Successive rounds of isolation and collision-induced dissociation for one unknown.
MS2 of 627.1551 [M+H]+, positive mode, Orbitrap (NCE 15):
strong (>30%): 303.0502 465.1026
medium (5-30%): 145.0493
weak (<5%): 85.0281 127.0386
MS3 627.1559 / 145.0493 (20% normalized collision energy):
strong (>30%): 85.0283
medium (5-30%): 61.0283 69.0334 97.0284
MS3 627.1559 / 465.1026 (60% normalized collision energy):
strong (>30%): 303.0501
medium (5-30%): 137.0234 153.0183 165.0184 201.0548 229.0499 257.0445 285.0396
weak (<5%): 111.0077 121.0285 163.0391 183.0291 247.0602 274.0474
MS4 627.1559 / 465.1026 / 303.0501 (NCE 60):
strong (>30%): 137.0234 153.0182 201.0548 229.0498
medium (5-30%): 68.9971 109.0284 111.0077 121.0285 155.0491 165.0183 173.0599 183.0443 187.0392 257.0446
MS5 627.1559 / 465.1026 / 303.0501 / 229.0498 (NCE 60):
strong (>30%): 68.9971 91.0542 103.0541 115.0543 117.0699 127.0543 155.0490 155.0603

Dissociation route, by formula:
C27H31O17+, minus C21H22O13 gives C6H9O4+
C27H31O17+, minus C6H10O5 gives C21H21O12+, minus C6H10O5 gives C15H11O7+
1. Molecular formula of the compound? C27H30O17
2. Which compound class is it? Flavonoid glycosides
3. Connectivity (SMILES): O=c1c(OC2OC(CO)C(O)C(O)C2O)c(-c2ccc(OC3OC(CO)C(O)C(O)C3O)c(O)c2)oc2cc(O)cc(O)c12
4. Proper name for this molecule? Quercetin 3,4'-diglucoside
